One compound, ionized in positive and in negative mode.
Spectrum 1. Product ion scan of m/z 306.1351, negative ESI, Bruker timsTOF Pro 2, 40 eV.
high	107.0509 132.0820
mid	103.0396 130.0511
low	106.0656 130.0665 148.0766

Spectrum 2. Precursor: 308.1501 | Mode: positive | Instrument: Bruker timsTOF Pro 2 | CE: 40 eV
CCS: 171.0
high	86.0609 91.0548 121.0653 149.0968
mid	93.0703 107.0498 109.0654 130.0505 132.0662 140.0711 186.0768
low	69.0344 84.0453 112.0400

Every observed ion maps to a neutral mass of 307.1424 from 306.1351 as [M-H]-; 307.1428 from 308.1501 as [M+H]+.
FORMULA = C16H21NO5
FRAGMENTS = from the [M-H]- precursor, 132.0820 C9H10N-; 130.0665 C9H8N-; 130.0511 C5H8NO3-; 107.0509 C7H7O-; 103.0396 C4H7O3-
NAME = 4-[2-(3-methylphenoxy)butanoyl]morpholine-2-carboxylic acid
SMILES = CCC(Oc1cccc(C)c1)C(=O)N1CCOC(C(=O)O)C1
